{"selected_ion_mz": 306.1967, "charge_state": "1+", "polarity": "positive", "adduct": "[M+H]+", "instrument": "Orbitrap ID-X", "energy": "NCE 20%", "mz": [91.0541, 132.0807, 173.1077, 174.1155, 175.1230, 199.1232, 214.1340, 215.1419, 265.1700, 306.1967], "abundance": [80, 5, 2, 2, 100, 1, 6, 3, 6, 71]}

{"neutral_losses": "C7H8 (toluene) to 214.1340", "formula": "C20H23N3", "smiles": "N#CCC1CN(Cc2ccccc2)CCN1Cc1ccccc1"}
